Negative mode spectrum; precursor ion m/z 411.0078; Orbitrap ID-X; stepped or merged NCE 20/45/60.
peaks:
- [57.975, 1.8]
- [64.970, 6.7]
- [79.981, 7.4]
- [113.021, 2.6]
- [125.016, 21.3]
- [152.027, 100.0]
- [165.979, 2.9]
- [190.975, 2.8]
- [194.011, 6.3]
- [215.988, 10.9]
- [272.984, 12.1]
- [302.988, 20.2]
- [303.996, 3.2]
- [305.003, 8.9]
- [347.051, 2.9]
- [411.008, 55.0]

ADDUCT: [M-H]-
NEUTRAL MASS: 412.0141
PRECURSOR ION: C17H16ClN2O2S3-
FORMULA: C17H17ClN2O2S3
SMILES: Cc1csc(-c2cc(S(=O)(=O)NCCc3ccc(Cl)cc3)c(C)s2)n1
